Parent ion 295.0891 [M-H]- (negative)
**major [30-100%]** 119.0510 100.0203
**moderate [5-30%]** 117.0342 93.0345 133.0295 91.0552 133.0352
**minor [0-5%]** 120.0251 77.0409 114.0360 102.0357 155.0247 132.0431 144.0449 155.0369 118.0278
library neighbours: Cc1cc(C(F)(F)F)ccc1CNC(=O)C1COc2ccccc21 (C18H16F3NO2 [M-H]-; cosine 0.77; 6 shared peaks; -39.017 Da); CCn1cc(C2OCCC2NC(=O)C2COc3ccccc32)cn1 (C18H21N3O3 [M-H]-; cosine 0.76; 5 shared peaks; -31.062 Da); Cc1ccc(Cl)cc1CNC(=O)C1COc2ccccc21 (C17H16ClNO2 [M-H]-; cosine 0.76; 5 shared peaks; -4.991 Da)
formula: C17H13FN2O2
fragments: 133.0352 C8H4FN-, 133.0295 C8H5O2-, 120.0251 C7H3FN-, 117.0342 C8H5O-, 93.0345 C6H5O-, 91.0552 C7H7-
smiles: N#Cc1ccc(CNC(=O)C2COc3ccccc32)c(F)c1
name: N-[(4-cyano-2-fluorophenyl)methyl]-2,3-dihydro-1-benzofuran-3-carboxamide
instrument: Bruker timsTOF Pro 2
collision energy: 60 eV
ccs: 168.7
